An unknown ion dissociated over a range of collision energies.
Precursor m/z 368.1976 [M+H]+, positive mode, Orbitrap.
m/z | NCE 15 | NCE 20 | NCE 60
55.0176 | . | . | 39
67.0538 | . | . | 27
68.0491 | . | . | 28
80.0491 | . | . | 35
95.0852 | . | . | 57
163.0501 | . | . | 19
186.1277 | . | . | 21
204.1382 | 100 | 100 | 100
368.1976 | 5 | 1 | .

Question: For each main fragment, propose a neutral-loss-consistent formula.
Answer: 204.1382 C13H18NO+, 186.1277 C13H16N+, 163.0501 C8H7N2O2+, 95.0852 C7H11+, 80.0491 C5H6N+, 68.0491 C4H6N+, 67.0538 C5H7+
Question: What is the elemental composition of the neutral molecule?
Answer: C21H25N3O3
Question: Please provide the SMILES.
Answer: O=C(CC1(Cn2cccc2)CCCCC1)Nc1ccc2c(c1)OCC(=O)N2
